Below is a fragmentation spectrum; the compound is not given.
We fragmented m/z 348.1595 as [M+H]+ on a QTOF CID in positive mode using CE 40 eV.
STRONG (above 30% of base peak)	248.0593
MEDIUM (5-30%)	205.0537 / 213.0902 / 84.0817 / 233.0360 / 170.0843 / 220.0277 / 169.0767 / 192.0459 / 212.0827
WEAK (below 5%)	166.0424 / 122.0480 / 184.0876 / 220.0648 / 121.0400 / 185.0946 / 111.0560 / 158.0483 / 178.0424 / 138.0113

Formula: C17H22ClN5O
Name: N-[1-(2-chlorophenyl)-5-ethyl-1H-pyrazol-4-yl]-3-(dimethylamino)azetidine-1-carboxamide
Smiles: CN(C)C1CN(C(=O)Nc2cnn(-c3ccccc3Cl)c2CC)C1
